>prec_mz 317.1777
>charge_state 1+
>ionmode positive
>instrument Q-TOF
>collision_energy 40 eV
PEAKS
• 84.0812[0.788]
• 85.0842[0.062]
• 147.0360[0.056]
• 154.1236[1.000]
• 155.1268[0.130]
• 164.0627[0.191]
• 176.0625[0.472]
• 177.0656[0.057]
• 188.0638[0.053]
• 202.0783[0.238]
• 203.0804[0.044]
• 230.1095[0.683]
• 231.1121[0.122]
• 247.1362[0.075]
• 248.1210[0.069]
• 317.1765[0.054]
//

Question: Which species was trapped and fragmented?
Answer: [M+H]+
Question: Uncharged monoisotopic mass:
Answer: 316.1699
Question: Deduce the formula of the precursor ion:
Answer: C17H22FN4O+
Question: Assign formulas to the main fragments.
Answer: 230.1095 C13H13FN3+, 202.0783 C11H9FN3+, 176.0625 C9H7FN3+, 154.1236 C9H16NO+, 84.0812 C5H10N+
Question: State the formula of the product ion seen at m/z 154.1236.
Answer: C9H16NO+
Question: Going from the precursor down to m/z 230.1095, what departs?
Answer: C4H9NO
Question: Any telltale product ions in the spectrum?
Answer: 84.0812 = tetrahydropyridinium (piperidine type)
Question: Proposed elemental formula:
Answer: C17H21FN4O
Question: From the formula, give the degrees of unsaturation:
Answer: 9
Question: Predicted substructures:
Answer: amide, aniline nitrogen, benzene ring, piperidine, pyrimidine, aryl fluoride
Question: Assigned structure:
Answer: CCCC(=O)NC1CCCN(c2ncnc3ccc(F)cc23)C1
